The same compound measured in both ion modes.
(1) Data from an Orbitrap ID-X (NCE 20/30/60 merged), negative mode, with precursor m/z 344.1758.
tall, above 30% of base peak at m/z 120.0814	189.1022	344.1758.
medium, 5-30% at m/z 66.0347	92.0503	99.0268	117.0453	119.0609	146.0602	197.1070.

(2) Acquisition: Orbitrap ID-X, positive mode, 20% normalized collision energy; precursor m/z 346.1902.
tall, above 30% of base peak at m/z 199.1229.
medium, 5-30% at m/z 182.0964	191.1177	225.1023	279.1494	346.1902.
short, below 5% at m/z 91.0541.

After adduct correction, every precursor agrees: 345.1831 from 344.1758 as [M-H]-; 345.1829 from 346.1902 as [M+H]+.
- Molecular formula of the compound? C22H23N3O
- Can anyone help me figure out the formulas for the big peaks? from the [M-H]- precursor, 189.1022 C11H13N2O-; 146.0602 C9H8NO-; 120.0814 C8H10N-; 119.0609 C7H7N2-; 92.0503 C6H6N-
- Identify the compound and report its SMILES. Cc1ccc(NC(=O)N2CCn3cccc3C2c2ccccc2)cc1C
